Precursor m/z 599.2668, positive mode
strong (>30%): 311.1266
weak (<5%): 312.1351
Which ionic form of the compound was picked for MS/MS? [2M+Na]+. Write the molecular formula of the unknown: C15H17FN4O. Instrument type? Bruker timsTOF Pro 2. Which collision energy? 20 eV. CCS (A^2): 242.2.
